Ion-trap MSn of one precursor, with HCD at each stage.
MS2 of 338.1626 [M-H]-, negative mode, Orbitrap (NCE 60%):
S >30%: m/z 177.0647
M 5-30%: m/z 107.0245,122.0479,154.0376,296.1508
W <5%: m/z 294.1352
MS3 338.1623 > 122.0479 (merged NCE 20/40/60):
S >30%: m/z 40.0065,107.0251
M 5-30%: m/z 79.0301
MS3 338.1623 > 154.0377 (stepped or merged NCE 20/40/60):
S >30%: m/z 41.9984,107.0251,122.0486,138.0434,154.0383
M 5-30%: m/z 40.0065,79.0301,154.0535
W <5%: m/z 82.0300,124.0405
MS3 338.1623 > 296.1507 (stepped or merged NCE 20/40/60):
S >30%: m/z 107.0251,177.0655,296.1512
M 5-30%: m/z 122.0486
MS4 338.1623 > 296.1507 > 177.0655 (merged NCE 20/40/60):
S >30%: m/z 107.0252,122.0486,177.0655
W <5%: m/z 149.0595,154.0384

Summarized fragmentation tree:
C18H20N5O2- -(C2H2O)-> C16H18N5O- -(C9H11)-> C7H7N5O-
Formula: C18H21N5O2
Smiles: CCc1ccc(CN(C(C)=O)c2nc3nc(C)c(C)c(=O)n3[nH]2)cc1
Name: N-{5,6-DIMETHYL-7-OXO-4H,7H-[1,2,4]TRIAZOLO[1,5-A]PYRIMIDIN-2-YL}-N-[(4-ETHYLPHENYL)METHYL]ACETAMIDE
